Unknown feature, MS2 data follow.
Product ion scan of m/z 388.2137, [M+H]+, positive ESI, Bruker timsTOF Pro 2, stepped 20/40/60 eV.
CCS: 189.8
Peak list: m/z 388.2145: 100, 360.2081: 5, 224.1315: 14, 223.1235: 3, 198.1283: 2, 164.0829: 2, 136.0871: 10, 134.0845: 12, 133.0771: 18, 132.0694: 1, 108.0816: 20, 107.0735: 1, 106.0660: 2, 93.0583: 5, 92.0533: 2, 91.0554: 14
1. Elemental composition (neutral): C23H25N5O
2. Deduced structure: O=C(C1CCc2nnn(C)c2C1)N1CCN(Cc2ccccc2)c2ccccc21
3. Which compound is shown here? 1-benzyl-4-(1-methyl-4,5,6,7-tetrahydro-1H-1,2,3-benzotriazole-6-carbonyl)-1,2,3,4-tetrahydroquinoxaline
